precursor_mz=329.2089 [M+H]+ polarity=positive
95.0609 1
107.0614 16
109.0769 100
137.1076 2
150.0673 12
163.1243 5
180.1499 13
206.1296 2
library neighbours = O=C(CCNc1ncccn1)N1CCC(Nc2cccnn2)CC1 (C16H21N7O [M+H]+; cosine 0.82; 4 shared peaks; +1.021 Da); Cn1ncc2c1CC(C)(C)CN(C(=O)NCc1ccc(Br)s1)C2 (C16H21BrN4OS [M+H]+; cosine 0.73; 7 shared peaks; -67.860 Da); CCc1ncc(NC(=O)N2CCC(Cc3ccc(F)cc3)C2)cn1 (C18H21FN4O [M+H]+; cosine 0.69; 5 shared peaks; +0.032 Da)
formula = C17H24N6O
smiles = Cn1ncc2c1CC(C)(C)CN(C(=O)NCCc1cnccn1)C2
instrument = Bruker timsTOF Pro 2
collision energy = 40 eV
ccs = 178.3
